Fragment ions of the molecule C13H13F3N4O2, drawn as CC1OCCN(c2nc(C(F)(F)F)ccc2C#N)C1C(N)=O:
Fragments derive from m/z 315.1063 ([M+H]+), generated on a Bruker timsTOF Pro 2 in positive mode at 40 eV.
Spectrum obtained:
strong (>30%): 226.059
medium (5-30%): 252.076 227.068 270.083 232.070 213.053 228.076 206.053 225.067 214.058 199.048 199.037 270.091
weak (<5%): 208.070 252.084 215.081
Ion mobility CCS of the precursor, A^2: 161.7
